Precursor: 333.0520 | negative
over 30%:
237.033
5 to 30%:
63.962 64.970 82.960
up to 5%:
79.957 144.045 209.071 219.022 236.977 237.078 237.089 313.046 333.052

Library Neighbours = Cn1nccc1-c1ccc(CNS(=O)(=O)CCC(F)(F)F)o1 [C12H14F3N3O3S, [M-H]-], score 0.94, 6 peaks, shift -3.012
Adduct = [M-H]-
Candidate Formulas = C13H13F3N2O3S (-1.9 ppm), C12H16Cl2N4O3 (-2.0 ppm), C12H11N6O4P (+4.0 ppm); 52 CHNOPSFCl formulas within 5 ppm
Formula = C13H13F3N2O3S
Fragments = 237.033 C10H9N2O3S-; 219.022 C10H7N2O2S-; 144.045 C9H6NO-
Rdbe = 7
Smiles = O=S(=O)(CCC(F)(F)F)NCc1cncc(-c2ccco2)c1
Instrument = Orbitrap ID-X
Collision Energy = 20% (normalized)
